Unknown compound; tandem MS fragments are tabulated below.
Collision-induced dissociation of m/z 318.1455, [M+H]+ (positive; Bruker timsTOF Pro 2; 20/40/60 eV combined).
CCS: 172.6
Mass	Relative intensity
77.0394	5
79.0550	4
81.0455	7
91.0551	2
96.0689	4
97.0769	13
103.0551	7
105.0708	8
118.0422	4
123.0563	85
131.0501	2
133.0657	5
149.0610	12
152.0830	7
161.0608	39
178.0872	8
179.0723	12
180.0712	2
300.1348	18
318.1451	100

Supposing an [M+H]+ ion, M works out to 318.1455 - 1.0073 = 317.1382 Da.
There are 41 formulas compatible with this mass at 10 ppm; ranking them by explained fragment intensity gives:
C9H19N9O2S -0.1 ppm, 100%
C16H19N3O4 +2.1 ppm, 100%
C10H20N7O3P +5.4 ppm, 100%
C9H16FN9O3 +7.0 ppm, 100%
Rather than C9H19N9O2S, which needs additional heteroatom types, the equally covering C16H19N3O4 is selected (+2.1 ppm, RDBE 9).
Reading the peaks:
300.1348 C16H18N3O3+, loss of water (H2O)
179.0723 C10H11O3+, loss of C6H9N3O
161.0608 C10H9O2+, loss of C6H11N3O2
149.0610 C9H9O2+, loss of C7H11N3O2
123.0563 C6H7N2O+, loss of C10H13NO3
105.0708 C8H9+, loss of C8H11N3O4
97.0769 C5H9N2+, loss of C11H11NO4
Bond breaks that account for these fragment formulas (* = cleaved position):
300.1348 *C(=O)c1ccc(CCNC(=O)c2cc(C)nn2C)c(OC)c1
179.0723 *CCc1ccc(C(=O)O)cc1OC
161.0608 *CCc1ccc(C(*)=O)cc1OC
123.0563 *C(=O)c1cc(C)nn1C
Assigned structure c1cc(CCNC(=O)c2cc(C)nn2C)c(OC)cc1C(=O)O; molecular formula C16H19N3O4.
